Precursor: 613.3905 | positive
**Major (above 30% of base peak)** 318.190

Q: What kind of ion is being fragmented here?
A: [2M+Na]+
Q: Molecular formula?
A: C14H25N5O2
Q: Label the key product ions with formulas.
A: 318.190 C14H25N5NaO2+
Q: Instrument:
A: Bruker timsTOF Pro 2
Q: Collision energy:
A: 20 eV
Q: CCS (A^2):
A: 243.6
